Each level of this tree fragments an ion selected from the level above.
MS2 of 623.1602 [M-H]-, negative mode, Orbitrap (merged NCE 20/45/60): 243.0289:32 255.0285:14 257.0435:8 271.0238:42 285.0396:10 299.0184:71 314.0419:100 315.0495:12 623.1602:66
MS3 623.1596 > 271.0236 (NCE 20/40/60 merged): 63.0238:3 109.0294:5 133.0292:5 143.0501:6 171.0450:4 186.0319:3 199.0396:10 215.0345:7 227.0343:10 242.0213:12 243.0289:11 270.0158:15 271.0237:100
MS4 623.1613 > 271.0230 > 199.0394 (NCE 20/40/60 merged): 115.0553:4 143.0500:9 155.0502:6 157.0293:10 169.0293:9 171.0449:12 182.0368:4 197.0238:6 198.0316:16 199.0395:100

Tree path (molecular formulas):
C28H31O16- -(C14H24O10)-> C14H7O6-
{"formula": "C28H32O16", "class": "Flavonoid glycosides", "np_class": "Shikimates and Phenylpropanoids; Flavonoids", "smiles": "OC1C(O)C(CO)OC(Oc2c(-c3ccc(O)c(OC)c3)oc3cc(O)cc(O)c3c2=O)C1OC1OC(C)C(O)C(O)C1O", "name": "Isorhamnetin 3-neohesperidoside"}
